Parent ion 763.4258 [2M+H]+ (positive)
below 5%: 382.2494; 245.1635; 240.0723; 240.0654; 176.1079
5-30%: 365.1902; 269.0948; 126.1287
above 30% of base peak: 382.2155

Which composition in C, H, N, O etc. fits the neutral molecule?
C19H31N3O3S
Proposed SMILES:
C1CCCC(C(CN)NS(=O)(=O)c2ccc(C(=O)N(CC)CC)cc2)C1
Instrument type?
Bruker timsTOF Pro 2
CE:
stepped 20/40/60 eV
Collision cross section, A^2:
282.7
